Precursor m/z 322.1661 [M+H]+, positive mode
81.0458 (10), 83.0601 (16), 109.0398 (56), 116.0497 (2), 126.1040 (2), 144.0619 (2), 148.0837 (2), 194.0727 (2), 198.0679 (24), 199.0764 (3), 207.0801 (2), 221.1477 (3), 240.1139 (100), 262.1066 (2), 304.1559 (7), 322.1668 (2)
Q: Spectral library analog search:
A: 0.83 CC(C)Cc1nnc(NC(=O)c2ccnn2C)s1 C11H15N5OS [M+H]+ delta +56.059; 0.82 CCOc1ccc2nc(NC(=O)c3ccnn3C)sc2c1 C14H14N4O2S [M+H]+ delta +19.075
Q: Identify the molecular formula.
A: C18H19N5O
Q: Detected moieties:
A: amide, benzene ring, imidazole
Q: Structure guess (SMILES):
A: Cn1cncc1C(=O)Nc1ccccc1-c1ncc2n1CCCC2
Q: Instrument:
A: Bruker timsTOF Pro 2
Q: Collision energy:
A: 40 eV
Q: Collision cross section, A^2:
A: 176.7
